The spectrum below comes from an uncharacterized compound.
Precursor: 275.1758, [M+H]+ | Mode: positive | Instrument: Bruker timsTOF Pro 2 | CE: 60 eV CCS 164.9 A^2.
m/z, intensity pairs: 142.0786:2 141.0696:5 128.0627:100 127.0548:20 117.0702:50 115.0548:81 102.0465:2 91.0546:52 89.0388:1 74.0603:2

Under [M+H]+, neutral M equals 275.1758 - 1.0073 = 274.1685 Da.
Note: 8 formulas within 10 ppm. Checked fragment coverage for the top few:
C9H22N8S -1.1 ppm, 16%
C16H22N2O2 +1.4 ppm, 98%
C11H23ClN6 +4.6 ppm, 0%
C9H19FN8O +7.1 ppm, 58%
On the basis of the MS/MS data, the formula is C16H22N2O2 (+1.4 ppm; 7 rings and double bonds).
What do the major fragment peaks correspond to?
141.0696 C11H9+, loss of C5H14N2O2
128.0627 C10H8+, loss of C6H15N2O2
127.0548 C10H7+, loss of C6H16N2O2
117.0702 C9H9+, loss of C7H14N2O2
115.0548 C9H7+, loss of C7H16N2O2
91.0546 C7H7+, loss of C9H16N2O2; benzyl/tropylium
This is 3-(but-3-en-2-yl)-1-(2-phenyloxan-4-yl)urea (C16H22N2O2): C=CC(C)NC(=O)NC1CCOC(c2ccccc2)C1
